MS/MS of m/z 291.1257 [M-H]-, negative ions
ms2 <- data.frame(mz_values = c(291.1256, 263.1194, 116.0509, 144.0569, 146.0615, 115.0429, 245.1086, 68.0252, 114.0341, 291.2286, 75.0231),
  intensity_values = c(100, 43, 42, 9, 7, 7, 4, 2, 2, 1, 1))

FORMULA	C17H16N4O
PRECURSOR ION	C17H15N4O-
FRAGMENTS	146.0615 C9H8NO-; 144.0569 C8H6N3-; 116.0509 C8H6N-
SMILES	Cc1ccc(C)c(NC(=O)c2cccc(-n3ccnn3)c2)c1
INSTRUMENT	Bruker timsTOF Pro 2
COLLISION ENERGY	stepped 20/40/60 eV
CCS	175.1
